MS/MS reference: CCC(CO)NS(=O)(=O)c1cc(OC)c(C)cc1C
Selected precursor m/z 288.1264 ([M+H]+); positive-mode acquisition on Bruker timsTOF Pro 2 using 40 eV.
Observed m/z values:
large (above 30% of base peak) at m/z 135.082 [C9H11O+] 136.088 [C9H12O+] 105.071 [C8H9+] 91.055 [C7H7+].
medium (5-30%) at m/z 103.055 [C8H7+] 121.066 [C8H9O+] 120.058 [C8H8O+] 79.054 77.039 [C6H5+] 92.062 [C7H8+].
small (below 5%) at m/z 72.081 [C4H10N+] 122.075.
